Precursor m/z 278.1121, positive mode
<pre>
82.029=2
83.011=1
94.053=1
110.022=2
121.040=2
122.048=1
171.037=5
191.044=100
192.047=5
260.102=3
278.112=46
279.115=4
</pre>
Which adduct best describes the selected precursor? [M+H]+
Which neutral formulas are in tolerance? C11H14F3N3O2 (+3.7 ppm), C11H17F2N3OS (-4.4 ppm), C9H19N5OS2 (+6.2 ppm), C13H21ClFNS (-6.9 ppm), C14H13F2N3O (+7.8 ppm); 20 CHNOPSFCl formulas within 10 ppm
Write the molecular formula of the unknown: C11H14F3N3O2
Structure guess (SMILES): Cc1nn(CC(F)(F)F)cc1C(=O)N1CCC(O)C1
MS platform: Bruker timsTOF Pro 2
CE: 20/40/60 eV combined
Collision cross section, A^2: 158.6
